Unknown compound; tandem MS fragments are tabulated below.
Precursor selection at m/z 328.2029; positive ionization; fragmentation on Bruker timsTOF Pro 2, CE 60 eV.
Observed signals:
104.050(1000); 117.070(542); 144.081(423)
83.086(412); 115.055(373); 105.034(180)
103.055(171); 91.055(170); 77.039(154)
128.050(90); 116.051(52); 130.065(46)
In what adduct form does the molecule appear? [M+H]+
So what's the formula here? C19H25N3O2
Proper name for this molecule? 1-cyclohexyl-1-methyl-3-[2-(2-phenyl-1,3-oxazol-4-yl)ethyl]urea
Give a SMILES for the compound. c1ccc(-c2nc(CCNC(=O)N(C)C3CCCCC3)co2)cc1
